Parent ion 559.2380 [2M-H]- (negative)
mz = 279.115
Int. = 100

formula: C14H17FN2O3
fragments: 279.115 C14H16FN2O3-
instrument: Bruker timsTOF Pro 2
collision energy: 20 eV
ccs: 224.0
